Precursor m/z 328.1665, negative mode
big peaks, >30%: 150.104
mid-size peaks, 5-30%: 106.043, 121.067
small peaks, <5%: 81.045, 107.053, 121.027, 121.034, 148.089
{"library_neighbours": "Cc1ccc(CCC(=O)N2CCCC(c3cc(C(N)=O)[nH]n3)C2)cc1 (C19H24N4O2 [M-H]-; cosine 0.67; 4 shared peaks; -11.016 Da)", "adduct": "[M-H]-", "formula": "C18H23N3O3", "smiles": "COc1cccc(COCC(=O)N2CCCC(c3ccn[nH]3)C2)c1", "instrument": "Bruker timsTOF Pro 2", "collision_energy": "40 eV", "ccs": "177.2"}
